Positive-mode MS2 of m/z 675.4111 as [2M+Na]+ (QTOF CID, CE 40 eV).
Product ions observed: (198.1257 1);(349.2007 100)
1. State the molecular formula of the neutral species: C19H26N4O
2. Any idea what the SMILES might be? C1CN(C(=O)Nc2ccn(C(C)C)n2)Cc2cccc(C(C)C)c21
3. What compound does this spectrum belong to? 5-(propan-2-yl)-N-[1-(propan-2-yl)-1H-pyrazol-3-yl]-1,2,3,4-tetrahydroisoquinoline-2-carboxamide
